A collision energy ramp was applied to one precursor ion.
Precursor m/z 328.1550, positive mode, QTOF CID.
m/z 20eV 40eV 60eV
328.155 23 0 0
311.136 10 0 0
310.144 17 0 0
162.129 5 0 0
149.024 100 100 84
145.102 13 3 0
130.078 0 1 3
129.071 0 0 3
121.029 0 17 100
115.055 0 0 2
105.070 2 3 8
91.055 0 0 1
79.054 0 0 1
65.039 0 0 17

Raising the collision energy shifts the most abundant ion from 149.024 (C8H5O3+) to 121.029 (C7H5O2+).
ADDUCT	[M+H]+
FRAGMENTS	310.144 C19H20NO3+, 149.024 C8H5O3+, 145.102 C11H13+, 121.029 C7H5O2+, 65.039 C5H5+
FORMULA	C19H21NO4
SMILES	Cc1ccc(CC(CO)CNC(=O)c2ccc3c(c2)OCO3)cc1
